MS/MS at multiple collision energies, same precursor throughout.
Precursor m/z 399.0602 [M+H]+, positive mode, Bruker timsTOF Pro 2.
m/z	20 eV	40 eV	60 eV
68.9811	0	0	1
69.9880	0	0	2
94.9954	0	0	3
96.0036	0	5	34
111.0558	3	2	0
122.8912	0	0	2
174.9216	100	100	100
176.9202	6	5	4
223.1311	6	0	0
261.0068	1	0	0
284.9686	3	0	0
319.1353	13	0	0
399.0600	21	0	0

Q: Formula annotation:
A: C14H19BrN6OS
Q: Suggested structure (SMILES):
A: NCCn1cc(C(=O)N2CCN(Cc3ccc(Br)s3)CC2)nn1
